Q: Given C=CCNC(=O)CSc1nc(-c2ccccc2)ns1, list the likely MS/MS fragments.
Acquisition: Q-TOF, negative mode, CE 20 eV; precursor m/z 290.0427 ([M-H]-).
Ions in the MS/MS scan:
Product m/z,Abund
176.0291,100
207.0048,13
192.9903,6
216.0575,5
